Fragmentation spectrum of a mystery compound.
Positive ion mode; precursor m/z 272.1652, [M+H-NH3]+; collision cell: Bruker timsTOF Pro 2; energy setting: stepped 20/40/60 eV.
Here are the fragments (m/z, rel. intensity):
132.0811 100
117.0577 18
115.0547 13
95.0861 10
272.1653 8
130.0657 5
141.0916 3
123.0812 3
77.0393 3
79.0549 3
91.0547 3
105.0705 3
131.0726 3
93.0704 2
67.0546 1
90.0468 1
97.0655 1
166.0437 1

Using [M+H-NH3]+, the arithmetic 272.1652 + 16.0193 gives 288.1845 Da for M.
10 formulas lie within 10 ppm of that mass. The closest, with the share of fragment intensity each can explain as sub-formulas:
C10H24N8S 0.0 ppm, 84%
C14H25FN2O3 -1.6 ppm, 19%
C17H24N2O2 +2.4 ppm, 98%
C7H22F2N8O2 +3.8 ppm, 62%
C10H21FN8O +7.8 ppm, 86%
Top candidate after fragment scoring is C17H24N2O2 at +2.4 ppm with RDBE 7.
So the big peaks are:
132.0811 C9H10N+, loss of C8H12O2
130.0657 C9H8N+, loss of C8H14O2
117.0577 C8H7N+, loss of C9H15O2
115.0547 C9H7+, loss of C8H15NO2
95.0861 C7H11+, loss of C10H11NO2
Cleaved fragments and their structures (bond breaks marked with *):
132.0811 *C1Cc2ccccc2C1N
130.0657 *C1Cc2ccccc2C1N
117.0577 *Cc1ccccc1C(*)N
115.0547 *C1Cc2ccccc2C1*
Assigned: N-[(1R,2R)-1-amino-2,3-dihydro-1H-inden-2-yl]-3-(oxan-4-yl)propanamide / C17H24N2O2 / NC1c2ccccc2CC1NC(=O)CCC1CCOCC1
